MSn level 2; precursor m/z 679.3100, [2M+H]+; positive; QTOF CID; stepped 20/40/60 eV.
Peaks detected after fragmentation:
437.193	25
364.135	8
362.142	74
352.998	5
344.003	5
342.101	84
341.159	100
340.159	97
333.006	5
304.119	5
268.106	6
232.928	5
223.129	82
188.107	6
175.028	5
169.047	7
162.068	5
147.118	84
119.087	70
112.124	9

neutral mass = 339.1504
formula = C17H25NO4S
fragments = 340.159 C17H26NO4S+, 147.118 C11H15+, 119.087 C9H11+
smiles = CC(C)(C)c1ccc(COC(=O)CN2CCS(=O)(=O)CC2)cc1
